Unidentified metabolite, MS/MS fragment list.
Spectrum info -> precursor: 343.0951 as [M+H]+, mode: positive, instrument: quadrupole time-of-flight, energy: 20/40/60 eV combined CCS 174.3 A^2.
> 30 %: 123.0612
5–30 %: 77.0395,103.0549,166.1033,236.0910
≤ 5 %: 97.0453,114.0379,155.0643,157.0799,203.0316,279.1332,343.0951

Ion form [M+H]+; neutral M computed as 343.0951 - 1.0073 = 342.0878.
Accurate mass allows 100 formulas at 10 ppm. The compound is C15H19FN2O2S2 (+1.8 ppm, 7 rings plus double bonds).
My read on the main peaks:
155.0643 C7H11N2S+, loss of C8H9FO2S
123.0612 C8H8F+, loss of C7H12N2O2S2
Match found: C15H19FN2O2S2 / Cc1ccc(CS(=O)(=O)N(C)CCc2ncc(C)s2)c(F)c1
